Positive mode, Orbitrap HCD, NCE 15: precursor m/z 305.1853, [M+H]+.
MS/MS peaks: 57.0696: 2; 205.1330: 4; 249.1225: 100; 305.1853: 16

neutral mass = 304.1787
formula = C17H24N2O3
fragments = 249.1225 C13H17N2O3+; 205.1330 C12H17N2O+
smiles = C1C2CC(CN2C(=O)OC(C)(C)C)N1c1cccc(OC)c1
